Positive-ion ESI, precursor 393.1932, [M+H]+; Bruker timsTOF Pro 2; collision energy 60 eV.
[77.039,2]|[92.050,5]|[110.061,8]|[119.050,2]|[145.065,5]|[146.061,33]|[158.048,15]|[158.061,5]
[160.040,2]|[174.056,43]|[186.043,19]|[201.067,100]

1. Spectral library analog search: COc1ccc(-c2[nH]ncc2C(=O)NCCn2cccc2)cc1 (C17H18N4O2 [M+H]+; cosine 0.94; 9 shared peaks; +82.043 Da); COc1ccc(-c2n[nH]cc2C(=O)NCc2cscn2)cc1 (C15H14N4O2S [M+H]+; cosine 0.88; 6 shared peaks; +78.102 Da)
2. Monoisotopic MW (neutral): 392.1848
3. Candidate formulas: C19H25FN4O4 (-0.2 ppm), C15H30F2O9 (+0.3 ppm), C22H24N4O3 (+2.8 ppm), C18H28F3N2O2P (+4.8 ppm), C10H30FN8O3PS (-6.1 ppm); 87 CHNOPSFCl formulas within 10 ppm
4. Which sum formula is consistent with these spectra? C22H24N4O3
5. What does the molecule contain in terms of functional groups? amide; methoxy; benzene ring; pyridine; piperidine; pyrazole
6. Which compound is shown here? 2-({1-[3-(4-methoxyphenyl)-1H-pyrazole-4-carbonyl]piperidin-4-yl}oxy)-5-methylpyridine
7. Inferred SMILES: COc1ccc(-c2n[nH]cc2C(=O)N2CCC(Oc3ccc(C)cn3)CC2)cc1
